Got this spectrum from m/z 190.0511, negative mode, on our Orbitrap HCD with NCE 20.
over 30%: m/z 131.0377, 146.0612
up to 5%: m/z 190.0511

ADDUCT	[M-H]-
FORMULA	C10H9NO3
SMILES	COc1c(C(=O)O)[nH]c2ccccc12
